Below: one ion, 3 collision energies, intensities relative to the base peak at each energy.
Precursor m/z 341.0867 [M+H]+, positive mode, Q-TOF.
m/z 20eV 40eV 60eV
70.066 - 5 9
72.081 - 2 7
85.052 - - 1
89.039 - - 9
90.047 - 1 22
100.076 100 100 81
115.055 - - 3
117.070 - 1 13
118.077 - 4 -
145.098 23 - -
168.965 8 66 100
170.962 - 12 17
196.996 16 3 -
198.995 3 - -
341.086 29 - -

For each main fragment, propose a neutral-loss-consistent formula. 196.996 C9H10Br+, 145.098 C6H13N2O2+, 117.070 C9H9+, 100.076 C5H10NO+. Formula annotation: C15H21BrN2O2. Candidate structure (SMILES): CN1CCOCC1C(=O)NC(C)(C)c1ccccc1Br. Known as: N-[2-(2-bromophenyl)propan-2-yl]-4-methylmorpholine-3-carboxamide.
